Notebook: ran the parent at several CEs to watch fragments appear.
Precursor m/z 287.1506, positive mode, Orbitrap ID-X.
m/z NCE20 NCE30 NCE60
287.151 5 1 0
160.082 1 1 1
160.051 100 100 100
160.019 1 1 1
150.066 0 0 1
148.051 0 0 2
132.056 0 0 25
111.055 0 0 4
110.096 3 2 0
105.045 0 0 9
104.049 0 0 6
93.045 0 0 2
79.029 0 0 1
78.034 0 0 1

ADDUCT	[M+H]+
FRAGMENTS	160.051 C8H6N3O+, 132.056 C7H6N3+
FORMULA	C15H18N4O2
SMILES	CC1(C)OCC2CC21NC(=O)c1cnn2ccc(N)cc12
